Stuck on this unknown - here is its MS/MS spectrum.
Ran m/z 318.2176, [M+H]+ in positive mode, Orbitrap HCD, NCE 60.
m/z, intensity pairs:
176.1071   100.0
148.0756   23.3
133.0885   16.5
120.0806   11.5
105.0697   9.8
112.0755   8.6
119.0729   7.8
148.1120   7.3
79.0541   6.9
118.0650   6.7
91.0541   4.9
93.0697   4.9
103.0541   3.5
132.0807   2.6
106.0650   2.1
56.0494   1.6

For [M+H]+ the neutral molecule weighs 318.2176 - 1.0073 = 317.2103.
Candidate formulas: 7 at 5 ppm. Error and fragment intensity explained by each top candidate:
C18H27N3O2 0.0 ppm, 100%
C13H28ClN7 +2.7 ppm, 52%
C11H24FN9O +4.9 ppm, 38%
m/z 112.0755 cannot arise from C13H28ClN7, but from C18H27N3O2 it is readily C6H10NO+.
Top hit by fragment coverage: C18H27N3O2 [0.0 ppm, RDBE 7]
Working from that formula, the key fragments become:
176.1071 C11H14NO+, loss of C7H14N2O
148.1120 C10H14N+, loss of C8H14N2O2
148.0756 C9H10NO+, loss of C9H18N2O
133.0885 C9H11N+, loss of C9H17N2O2
120.0806 C8H10N+, loss of C10H18N2O2
119.0729 C8H9N+, loss of C10H19N2O2
112.0755 C6H10NO+, loss of C12H18N2O
105.0697 C8H9+, loss of C10H19N3O2
79.0541 C6H7+, loss of C12H21N3O2
Observed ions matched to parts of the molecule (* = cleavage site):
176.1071 *C(=O)c1ccc(N(CC)CC)cc1
148.1120 *c1ccc(N(CC)CC)cc1
79.0541 *c1ccc(*)cc1
Verdict: CCN(CC)c1ccc(C(=O)N2CCN3CCOCC3C2)cc1 (formula C18H27N3O2).
